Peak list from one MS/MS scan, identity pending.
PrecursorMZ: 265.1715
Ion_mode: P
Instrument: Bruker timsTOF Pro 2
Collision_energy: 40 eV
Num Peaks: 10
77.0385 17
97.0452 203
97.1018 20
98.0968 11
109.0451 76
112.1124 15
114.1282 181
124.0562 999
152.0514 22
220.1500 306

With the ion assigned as [M+H]+, the free molecule has mass 265.1715 - 1.0073 = 264.1642.
Note: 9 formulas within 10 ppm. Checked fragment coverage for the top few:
C15H21FN2O +1.6 ppm, 100%
C18H20N2 +6.0 ppm, 13%
C8H18F2N8 +7.5 ppm, 23%
C10H24N4O2S +8.4 ppm, 66%
m/z 97.0452 -> C6H6F+ (from C15H21FN2O); no match within C10H24N4O2S.
Best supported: C15H21FN2O, mass error +1.6 ppm, RDBE 6.
The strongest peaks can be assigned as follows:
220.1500 C14H19FN+, loss of formamide (or NH3 + CO) (CH3NO)
124.0562 C7H7FN+, loss of C8H15NO
114.1282 C7H16N+, loss of C8H6FNO
109.0451 C7H6F+, loss of C8H16N2O; fluorobenzyl
97.0452 C6H6F+, loss of C9H16N2O
Pretty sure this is 2-(3,5-dimethylpiperidin-1-yl)-2-(4-fluorophenyl)acetamide, C15H21FN2O, SMILES CC1CC(C)CN(C(C(N)=O)c2ccc(F)cc2)C1.
